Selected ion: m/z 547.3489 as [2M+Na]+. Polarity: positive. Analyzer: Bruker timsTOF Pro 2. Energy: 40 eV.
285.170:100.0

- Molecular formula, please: C14H22N4O
- Label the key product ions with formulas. 285.170 C14H22N4NaO+
